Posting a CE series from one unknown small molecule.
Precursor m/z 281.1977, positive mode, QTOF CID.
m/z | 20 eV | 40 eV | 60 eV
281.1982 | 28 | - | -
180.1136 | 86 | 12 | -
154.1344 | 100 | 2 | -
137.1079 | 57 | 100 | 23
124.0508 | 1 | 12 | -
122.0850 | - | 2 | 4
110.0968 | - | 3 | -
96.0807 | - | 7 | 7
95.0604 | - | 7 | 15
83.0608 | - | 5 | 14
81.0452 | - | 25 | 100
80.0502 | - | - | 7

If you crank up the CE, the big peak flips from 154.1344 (C8H16N3+) to 81.0452 (C4H5N2+).
Which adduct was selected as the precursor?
[M+H]+
Interpreted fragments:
180.1136 C9H14N3O+; 154.1344 C8H16N3+; 137.1079 C8H13N2+; 124.0508 C5H6N3O+; 95.0604 C5H7N2+; 83.0608 C4H7N2+; 81.0452 C4H5N2+
Provide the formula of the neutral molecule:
C14H24N4O2
SMILES:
CC(C)Cn1ccnc1CNC(=O)NC1CCCOC1
Title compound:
3-{[1-(2-methylpropyl)-1H-imidazol-2-yl]methyl}-1-(oxan-3-yl)urea
